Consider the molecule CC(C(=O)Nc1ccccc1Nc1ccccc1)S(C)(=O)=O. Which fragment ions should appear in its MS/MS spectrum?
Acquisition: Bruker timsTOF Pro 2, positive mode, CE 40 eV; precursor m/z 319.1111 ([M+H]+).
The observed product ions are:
(93.0577,0.19)(C6H7N+) (107.0609,0.10)(C6H7N2+) (135.0114,0.09)(C4H7O3S+) (145.0770,0.20)(C9H9N2+) (168.0813,0.32)(C12H10N+) (169.0779,0.33)
(182.0849,0.12) (183.0924,0.34)(C12H11N2+) (184.1001,0.97) (194.0968,0.10) (206.0846,0.10) (211.0872,1.00)(C13H11N2O+)
(221.1082,0.88)(C15H13N2+) (223.1229,0.27)(C15H15N2+) (239.1183,0.10)(C15H15N2O+) (240.1263,0.32)(C15H16N2O+)
CCS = 170.2
